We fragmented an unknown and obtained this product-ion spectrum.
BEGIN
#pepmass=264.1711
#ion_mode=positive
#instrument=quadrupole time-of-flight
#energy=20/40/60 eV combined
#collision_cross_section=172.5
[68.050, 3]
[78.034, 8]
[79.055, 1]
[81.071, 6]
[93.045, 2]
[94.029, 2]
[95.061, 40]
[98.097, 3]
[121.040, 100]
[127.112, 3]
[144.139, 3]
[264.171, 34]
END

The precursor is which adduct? [M+H]+
Exact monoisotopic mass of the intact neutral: 263.1634
Peak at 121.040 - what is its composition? C6H5N2O+
Molecular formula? C14H21N3O2
Moieties: urea; pyridine
Annotation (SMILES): CCOC1CC(NC(=O)Nc2cccnc2)C1(C)C
